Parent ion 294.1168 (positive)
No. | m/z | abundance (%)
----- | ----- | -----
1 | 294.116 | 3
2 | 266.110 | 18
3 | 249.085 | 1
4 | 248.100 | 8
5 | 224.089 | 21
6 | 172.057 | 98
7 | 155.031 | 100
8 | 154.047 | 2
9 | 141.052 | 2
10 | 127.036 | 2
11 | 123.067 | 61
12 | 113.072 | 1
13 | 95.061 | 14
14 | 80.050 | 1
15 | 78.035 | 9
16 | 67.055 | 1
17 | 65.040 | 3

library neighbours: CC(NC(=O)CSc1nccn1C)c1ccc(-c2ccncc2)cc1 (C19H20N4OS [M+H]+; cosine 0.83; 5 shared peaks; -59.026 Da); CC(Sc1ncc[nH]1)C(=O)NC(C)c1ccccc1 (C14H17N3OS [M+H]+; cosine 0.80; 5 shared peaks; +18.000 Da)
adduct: [M+H]+
neutral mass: 293.1088
candidate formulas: C13H13F2N5O (+2.4 ppm), C11H19NO8 (-5.3 ppm), C8H16FN7O2S (+8.5 ppm); 26 CHNOPSFCl formulas within 10 ppm
formula: C13H13F2N5O
precursor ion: C13H14F2N5O+
fragments: 172.057 C8H8F2NO+; 155.031 C8H5F2O+; 123.067 C5H7N4+
smiles: Cc1cc(F)c(C(=O)NC(c2nn[nH]n2)C2CC2)cc1F
instrument: Bruker timsTOF Pro 2
collision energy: 20 eV
ccs: 164.2
